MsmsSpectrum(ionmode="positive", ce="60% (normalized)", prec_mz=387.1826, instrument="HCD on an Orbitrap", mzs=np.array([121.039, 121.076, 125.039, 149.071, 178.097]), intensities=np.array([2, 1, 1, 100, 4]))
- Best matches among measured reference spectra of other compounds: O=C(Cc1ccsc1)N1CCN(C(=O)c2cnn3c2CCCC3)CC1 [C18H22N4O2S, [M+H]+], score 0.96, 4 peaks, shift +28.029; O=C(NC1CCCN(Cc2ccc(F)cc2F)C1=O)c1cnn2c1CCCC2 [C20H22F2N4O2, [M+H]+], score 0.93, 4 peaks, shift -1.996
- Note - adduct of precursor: [M+H]+
- Deduce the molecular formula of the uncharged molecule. C20H23FN4O3
- Formula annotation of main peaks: 178.097 C9H12N3O+; 149.071 C8H9N2O+
- What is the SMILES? N1(C(=O)COc2ccccc2F)CCN(C(=O)c2cnn3c2CCCC3)CC1
